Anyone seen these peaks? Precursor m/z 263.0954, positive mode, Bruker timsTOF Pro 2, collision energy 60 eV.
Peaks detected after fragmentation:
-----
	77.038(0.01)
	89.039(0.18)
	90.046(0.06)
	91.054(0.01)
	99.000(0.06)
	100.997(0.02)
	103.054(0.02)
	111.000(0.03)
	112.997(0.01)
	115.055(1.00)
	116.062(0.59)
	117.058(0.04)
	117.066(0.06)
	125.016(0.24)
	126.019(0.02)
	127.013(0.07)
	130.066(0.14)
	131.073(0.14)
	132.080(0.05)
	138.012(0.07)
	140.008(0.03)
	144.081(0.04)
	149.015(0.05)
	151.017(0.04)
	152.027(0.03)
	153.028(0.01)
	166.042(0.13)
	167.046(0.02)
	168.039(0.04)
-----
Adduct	[M+H]+
Formula	C14H15ClN2O
Smiles	c1(C2(NCc3cc(C)on3)CC2)ccc(Cl)cc1
